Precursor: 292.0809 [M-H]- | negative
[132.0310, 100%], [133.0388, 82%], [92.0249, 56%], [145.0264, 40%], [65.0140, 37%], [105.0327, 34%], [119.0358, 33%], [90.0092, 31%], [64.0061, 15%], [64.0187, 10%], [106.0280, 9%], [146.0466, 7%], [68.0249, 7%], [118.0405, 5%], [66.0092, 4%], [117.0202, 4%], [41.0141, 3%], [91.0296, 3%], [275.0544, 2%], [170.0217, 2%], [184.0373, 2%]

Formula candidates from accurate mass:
C9H15F4NO5 (-1.6 ppm), C13H10F3N5 (-2.2 ppm), C7H18ClF2N5OS (-2.4 ppm), C9H19Cl2F2N3O (+2.9 ppm), C10H19F4NS2 (-4.5 ppm); 18 CHNOPSFCl formulas within 5 ppm
What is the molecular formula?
C13H10F3N5
Formula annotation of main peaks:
145.0264 C7H4F3-; 133.0388 C5H3N5-; 132.0310 C5H2N5-
What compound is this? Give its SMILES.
FC(F)(F)c1cccc(CNc2ncnc3[nH]ncc23)c1
Instrument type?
Orbitrap ID-X
Which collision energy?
60% (normalized)
